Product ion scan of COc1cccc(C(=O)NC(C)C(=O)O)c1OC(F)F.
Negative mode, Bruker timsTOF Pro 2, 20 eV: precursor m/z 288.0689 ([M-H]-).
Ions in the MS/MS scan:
238.073;100
194.082;33
288.069;19
179.059;15
161.048;3
176.071;3
114.019;3
Collision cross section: 164.7
